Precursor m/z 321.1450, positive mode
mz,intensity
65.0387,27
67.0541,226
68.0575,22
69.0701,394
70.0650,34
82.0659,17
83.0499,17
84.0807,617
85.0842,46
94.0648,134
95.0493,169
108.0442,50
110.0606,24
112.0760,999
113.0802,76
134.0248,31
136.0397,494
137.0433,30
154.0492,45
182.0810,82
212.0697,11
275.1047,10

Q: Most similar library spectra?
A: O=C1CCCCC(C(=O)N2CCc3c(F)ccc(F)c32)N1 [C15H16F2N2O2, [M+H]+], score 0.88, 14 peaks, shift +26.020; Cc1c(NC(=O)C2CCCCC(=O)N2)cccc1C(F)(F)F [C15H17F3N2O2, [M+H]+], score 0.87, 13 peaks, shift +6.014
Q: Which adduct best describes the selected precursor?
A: [M+H]+
Q: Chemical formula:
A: C16H20N2O5
Q: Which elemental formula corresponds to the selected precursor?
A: C16H21N2O5+
Q: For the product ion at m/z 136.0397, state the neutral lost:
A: C9H15NO3
Q: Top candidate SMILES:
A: CCOC(=O)c1cc(NC(=O)C2CCCCC(=O)N2)ccc1O
Q: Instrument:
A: Bruker timsTOF Pro 2
Q: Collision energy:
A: 40 eV
Q: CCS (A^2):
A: 179.8
